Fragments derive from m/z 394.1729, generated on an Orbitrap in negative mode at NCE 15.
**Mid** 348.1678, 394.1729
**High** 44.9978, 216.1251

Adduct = [M+HCOO]-
Neutral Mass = 349.1750
Candidate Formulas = C14H25F2N5OS (-0.3 ppm), C16H23N5O4 (-0.9 ppm), C10H24N9O3P (+2.1 ppm); 18 CHNOPSFCl formulas within 5 ppm
Formula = C16H23N5O4
Fragments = 348.1678 C16H22N5O4-; 216.1251 C11H14N5-
Class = Purine nucleosides
Smiles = OCC1OC(n2cnc3c(NC4CCCCC4)ncnc32)C(O)C1O
Name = N6-Cyclohexyladenosine
